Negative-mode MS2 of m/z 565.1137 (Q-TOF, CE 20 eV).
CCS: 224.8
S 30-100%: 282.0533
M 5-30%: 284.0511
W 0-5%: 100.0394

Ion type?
[2M-H]-
Candidate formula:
C13H14ClNO4
Best-matching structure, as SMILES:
COc1ccc(Cl)cc1CC(=O)NC1(C(=O)O)CC1
